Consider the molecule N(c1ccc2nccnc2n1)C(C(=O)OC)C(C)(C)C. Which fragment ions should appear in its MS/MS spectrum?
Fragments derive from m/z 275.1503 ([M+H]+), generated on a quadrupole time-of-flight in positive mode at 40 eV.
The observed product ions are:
130.041	7	C7H4N3+
146.072	10
147.067	100	C7H7N4+
159.070	10
174.103	9
185.083	2
215.130	27	C12H15N4+
